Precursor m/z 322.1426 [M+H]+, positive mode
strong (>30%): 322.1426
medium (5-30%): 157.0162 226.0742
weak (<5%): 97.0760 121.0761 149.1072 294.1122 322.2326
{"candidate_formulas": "C15H20ClN5O (-1.0 ppm), C18H18F3NO (+4.0 ppm), C12H21ClFN5O2 (-4.5 ppm); 21 CHNOPSFCl formulas within 5 ppm", "formula": "C15H20ClN5O", "fragments": "226.0742 C10H13ClN3O+; 157.0162 C6H6ClN2O+", "smiles": "CCn1nccc1C1CCCN1C(=O)c1c(Cl)cnn1CC", "name": "5-[1-(4-CHLORO-1-ETHYL-1H-PYRAZOLE-5-CARBONYL)PYRROLIDIN-2-YL]-1-ETHYL-1H-PYRAZOLE", "instrument": "Orbitrap ID-X", "collision_energy": "20% (normalized)"}
